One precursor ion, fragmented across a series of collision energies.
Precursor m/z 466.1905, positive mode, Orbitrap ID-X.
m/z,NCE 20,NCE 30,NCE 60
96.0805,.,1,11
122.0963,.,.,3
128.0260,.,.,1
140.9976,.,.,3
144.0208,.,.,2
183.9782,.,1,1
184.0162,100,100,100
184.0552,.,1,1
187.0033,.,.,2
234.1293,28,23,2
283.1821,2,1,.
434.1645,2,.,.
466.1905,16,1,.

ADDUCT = [M+H]+
FRAGMENTS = 234.1293 C14H17FNO+; 184.0162 C8H7ClNO2+; 96.0805 C6H10N+
FORMULA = C23H29ClFN3O4
CLASS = Benzoic acids and derivatives
NAME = cisapride
SMILES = COc1cc(N)c(Cl)cc1C(=O)NC1CCN(CCCOc2ccc(F)cc2)CC1OC
